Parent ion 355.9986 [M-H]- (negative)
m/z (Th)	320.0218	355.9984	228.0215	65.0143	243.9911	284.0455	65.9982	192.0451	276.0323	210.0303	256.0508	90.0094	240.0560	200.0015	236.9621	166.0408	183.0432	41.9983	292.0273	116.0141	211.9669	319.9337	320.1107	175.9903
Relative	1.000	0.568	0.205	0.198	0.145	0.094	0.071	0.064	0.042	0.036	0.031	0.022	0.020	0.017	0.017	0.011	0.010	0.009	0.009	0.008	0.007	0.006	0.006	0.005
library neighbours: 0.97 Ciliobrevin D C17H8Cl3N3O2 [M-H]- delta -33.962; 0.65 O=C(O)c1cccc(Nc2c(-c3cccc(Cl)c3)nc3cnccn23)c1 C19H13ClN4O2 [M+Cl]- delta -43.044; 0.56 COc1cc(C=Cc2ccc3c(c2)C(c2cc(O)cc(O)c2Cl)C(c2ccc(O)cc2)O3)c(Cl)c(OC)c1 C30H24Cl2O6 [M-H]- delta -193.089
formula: C17H9Cl2N3O2
name: Ciliobrevin A
smiles: N#CC(=C(O)c1ccc(Cl)cc1Cl)c1nc2ccccc2c(=O)[nH]1
instrument: Orbitrap ID-X, MSn scans merged into one pseudo-MS2
collision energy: stepped or merged NCE 20/30/40/60
